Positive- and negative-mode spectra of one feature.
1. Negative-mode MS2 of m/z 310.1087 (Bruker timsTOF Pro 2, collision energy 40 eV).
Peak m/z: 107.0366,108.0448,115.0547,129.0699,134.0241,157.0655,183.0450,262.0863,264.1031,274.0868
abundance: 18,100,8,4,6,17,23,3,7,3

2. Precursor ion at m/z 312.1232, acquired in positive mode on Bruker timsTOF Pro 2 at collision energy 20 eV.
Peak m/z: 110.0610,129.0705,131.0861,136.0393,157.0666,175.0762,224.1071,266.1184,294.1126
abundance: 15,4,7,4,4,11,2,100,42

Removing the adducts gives 311.1160 from 310.1087 as [M-H]-; 311.1159 from 312.1232 as [M+H]+.
- Top-ranked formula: C18H17NO4
- Write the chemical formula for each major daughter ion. from the [M-H]- precursor, 264.1031 C17H14NO2-; 183.0450 C12H7O2-; 157.0655 C11H9O-; 115.0547 C9H7-; 108.0448 C6H6NO-
- What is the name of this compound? 2-{[(4-hydroxyphenyl)carbamoyl]methyl}-2,3-dihydro-1H-indene-2-carboxylic acid
- Please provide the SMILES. C1c2ccccc2CC1(CC(=O)Nc1ccc(O)cc1)C(=O)O
